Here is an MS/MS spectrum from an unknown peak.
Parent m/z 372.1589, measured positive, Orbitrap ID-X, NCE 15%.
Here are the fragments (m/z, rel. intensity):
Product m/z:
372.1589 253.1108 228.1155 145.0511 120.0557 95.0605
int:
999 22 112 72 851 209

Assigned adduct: [M+H]+. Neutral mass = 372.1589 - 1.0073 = 371.1516 Da.
Tolerance 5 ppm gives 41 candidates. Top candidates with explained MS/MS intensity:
C14H19F2N7O3 -0.3 ppm, 100%
C19H22ClN5O +0.9 ppm, 100%
C18H22N5O2P +1.4 ppm, 100%
C17H18FN7O2 +2.8 ppm, 100%
C17H21N7OS -3.2 ppm, 100%
C19H22ClN5O or C14H19F2N7O3? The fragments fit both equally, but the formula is C19H22ClN5O (+0.9 ppm, RDBE 11).
With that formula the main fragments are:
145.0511 C7H5N4+, loss of C12H18ClNO
120.0557 C6H6N3+, loss of C13H17ClN2O
95.0605 C5H7N2+, loss of C14H16ClN3O
Substructure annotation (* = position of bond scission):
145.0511 *CN=C(N*)Nc1ccncc1
120.0557 *N=C(*)Nc1ccncc1
95.0605 *Nc1ccncc1
Chemical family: Benzenoids > Phenol ethers
Compound: N#CNC(=NCCCCCCOc1ccc(Cl)cc1)Nc1ccncc1; Formula: C19H22ClN5O
